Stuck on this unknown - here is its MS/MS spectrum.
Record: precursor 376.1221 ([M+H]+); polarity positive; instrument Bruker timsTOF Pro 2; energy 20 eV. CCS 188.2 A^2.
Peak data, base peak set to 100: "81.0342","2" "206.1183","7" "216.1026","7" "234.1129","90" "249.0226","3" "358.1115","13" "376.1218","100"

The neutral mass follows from [M+H]+ as 376.1221 - 1.0073 = 375.1148 Da.
Taking C19H21NO5S from the 104 candidates at 10 ppm (+2.1 ppm error, RDBE 10).
Taking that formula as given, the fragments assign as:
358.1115 C19H20NO4S+, loss of water (H2O)
249.0226 C12H9O4S+, loss of C7H13NO
234.1129 C13H16NO3+, loss of C6H6O2S
216.1026 C13H14NO2+, loss of C6H8O3S
206.1183 C12H16NO2+, loss of C7H6O3S
Matched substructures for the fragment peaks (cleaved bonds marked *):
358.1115 *C1CCC2CN(C(=O)c3ccc(CS(=O)(=O)c4ccccc4)o3)CC12
249.0226 *C(=O)c1ccc(CS(=O)(=O)c2ccccc2)o1
234.1129 *Cc1ccc(C(=O)N2CC3CCC(O)C3C2)o1
216.1026 *Cc1ccc(C(=O)N2CC3CCC(*)C3C2)o1
Identified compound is 2-{5-[(benzenesulfonyl)methyl]furan-2-carbonyl}-octahydrocyclopenta[c]pyrrol-4-ol; C19H21NO5S; O=C(c1ccc(CS(=O)(=O)c2ccccc2)o1)N1CC2CCC(O)C2C1
